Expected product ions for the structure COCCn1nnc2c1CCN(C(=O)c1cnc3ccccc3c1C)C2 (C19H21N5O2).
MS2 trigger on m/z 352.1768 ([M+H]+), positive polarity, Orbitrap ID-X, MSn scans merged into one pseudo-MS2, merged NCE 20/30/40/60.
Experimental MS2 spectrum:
59.049 15
63.023 10
65.038 10
89.038 17
115.054 100
116.049 7
125.082 6
129.057 7
142.065 36
143.073 6
144.081 15
155.118 15
170.060 89
172.076 33
183.124 48
352.177 25
